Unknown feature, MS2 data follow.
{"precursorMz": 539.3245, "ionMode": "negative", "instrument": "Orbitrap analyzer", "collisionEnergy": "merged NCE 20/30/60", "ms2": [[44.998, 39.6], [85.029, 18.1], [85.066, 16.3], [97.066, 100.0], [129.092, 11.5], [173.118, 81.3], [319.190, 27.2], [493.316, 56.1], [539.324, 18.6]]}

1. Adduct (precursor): [M+HCOO]-
2. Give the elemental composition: C28H46O7
3. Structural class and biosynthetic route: Terpenoids > Steroids > Ecdysteroids
4. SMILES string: CC(CC(O)C(C)(O)C1CCC2(O)C3=CC(=O)C4CC(O)C(O)CC4(C)C3CCC12C)C(C)(C)O
5. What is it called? Makisteron-A
